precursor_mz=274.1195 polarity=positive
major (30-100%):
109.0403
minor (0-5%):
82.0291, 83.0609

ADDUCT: [M+H]+
NEUTRAL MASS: 273.1113
FORMULA: C14H15N3O3
GROUPS: ester, amide, benzene ring, pyrazole
SMILES: CCOC(=O)c1ccc(NC(=O)c2cnn(C)c2)cc1
INSTRUMENT: Bruker timsTOF Pro 2
COLLISION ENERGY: 40 eV
